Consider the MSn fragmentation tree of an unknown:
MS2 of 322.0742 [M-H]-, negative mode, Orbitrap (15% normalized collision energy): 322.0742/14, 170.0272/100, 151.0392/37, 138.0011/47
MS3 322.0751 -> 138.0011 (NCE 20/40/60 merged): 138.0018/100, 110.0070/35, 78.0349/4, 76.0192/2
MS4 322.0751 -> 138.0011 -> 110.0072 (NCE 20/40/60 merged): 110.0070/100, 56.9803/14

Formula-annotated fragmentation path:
C15H16NO5S- -(C9H12O4)-> C6H4NOS- -(CO)-> C5H4NS-
- Based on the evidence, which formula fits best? C15H17NO5S
- Structure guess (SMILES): COC(=O)c1cc(C)sc1NC(=O)C1CC=CCC1C(=O)O
